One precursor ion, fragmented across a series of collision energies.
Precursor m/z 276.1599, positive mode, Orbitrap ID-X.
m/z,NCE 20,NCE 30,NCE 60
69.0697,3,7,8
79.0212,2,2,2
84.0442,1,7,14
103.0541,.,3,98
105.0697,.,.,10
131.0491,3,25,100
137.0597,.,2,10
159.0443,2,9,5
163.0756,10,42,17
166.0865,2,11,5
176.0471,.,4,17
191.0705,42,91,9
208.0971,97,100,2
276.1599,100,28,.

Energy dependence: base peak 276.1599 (C16H22NO3+) at low CE -> 131.0491 (C9H7O+) at high CE.
{"adduct": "[M+H]+", "fragments": "208.0971 C11H14NO3+; 191.0705 C11H11O3+; 176.0471 C10H8O3+; 166.0865 C9H12NO2+; 163.0756 C10H11O2+; 137.0597 C8H9O2+; 131.0491 C9H7O+; 103.0541 C8H7+", "formula": "C16H21NO3", "smiles": "COc1ccc(C2CNC(=O)C2)cc1OC1CCCC1", "name": "Rolipram"}
